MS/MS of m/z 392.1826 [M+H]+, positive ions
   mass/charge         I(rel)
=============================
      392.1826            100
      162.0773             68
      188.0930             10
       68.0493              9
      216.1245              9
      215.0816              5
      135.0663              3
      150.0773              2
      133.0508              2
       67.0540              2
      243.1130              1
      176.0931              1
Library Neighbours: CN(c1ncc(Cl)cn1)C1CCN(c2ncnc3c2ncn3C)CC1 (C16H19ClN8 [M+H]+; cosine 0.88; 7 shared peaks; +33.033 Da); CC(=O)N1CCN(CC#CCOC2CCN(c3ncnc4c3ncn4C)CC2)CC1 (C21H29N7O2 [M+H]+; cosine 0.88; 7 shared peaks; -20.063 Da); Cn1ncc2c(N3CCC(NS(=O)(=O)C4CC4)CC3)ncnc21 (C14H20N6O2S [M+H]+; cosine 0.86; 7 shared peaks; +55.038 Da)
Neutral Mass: 391.1757
Formula: C20H21N7O2
Smiles: Cn1cnc2ncnc(N3CCC(N4CC(=O)N(c5ccccc5)C4=O)CC3)c21
Instrument: Orbitrap ID-X
Collision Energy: merged NCE 20/60
